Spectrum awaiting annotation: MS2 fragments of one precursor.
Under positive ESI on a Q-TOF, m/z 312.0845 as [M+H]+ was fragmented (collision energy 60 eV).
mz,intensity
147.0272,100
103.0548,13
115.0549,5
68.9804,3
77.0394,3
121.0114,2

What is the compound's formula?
C13H17N3O2S2
Structure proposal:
NS(=O)(=O)N1CCN(Cc2cc3ccccc3s2)CC1
